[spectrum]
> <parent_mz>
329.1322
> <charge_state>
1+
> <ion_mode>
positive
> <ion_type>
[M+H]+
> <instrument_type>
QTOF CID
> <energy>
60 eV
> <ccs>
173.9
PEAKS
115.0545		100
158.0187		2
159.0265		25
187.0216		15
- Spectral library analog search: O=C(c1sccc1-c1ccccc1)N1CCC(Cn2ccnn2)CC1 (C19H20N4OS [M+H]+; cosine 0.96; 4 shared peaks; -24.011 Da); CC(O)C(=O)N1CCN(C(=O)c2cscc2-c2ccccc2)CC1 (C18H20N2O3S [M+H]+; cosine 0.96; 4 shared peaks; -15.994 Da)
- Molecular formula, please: C18H20N2O2S
- Major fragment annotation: 187.0216 C11H7OS+, 159.0265 C10H7S+
- Please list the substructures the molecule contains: amide, benzene ring, piperidine, thiophene
- Structural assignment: CNC(=O)C1CCCN(C(=O)c2cscc2-c2ccccc2)C1
